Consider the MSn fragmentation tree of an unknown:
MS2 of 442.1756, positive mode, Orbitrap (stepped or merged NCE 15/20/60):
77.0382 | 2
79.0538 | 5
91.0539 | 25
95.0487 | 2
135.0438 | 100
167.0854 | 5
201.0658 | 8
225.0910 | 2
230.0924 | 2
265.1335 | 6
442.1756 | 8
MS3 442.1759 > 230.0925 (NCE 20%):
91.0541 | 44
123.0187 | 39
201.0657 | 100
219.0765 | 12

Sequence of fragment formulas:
C26H24N3O4+ -(C14H12O2)-> C12H12N3O2+
ADDUCT	[M+H]+
FORMULA	C26H23N3O4
SMILES	c1cccc(COc2nn(Cc3ccccc3)cc2C(=O)NCc2ccc3c(c2)OCO3)c1
